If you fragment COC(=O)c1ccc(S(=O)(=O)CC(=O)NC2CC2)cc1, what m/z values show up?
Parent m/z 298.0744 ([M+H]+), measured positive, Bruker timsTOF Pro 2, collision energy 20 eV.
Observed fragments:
# weak [below 5%]
99.069; 103.019; 121.030; 208.008; 266.048
# medium [5-30%]
84.045; 153.055; 183.011; 280.064; 298.075
# strong [above 30% of base peak]
135.045; 163.051; 199.007
Collision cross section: 169.3
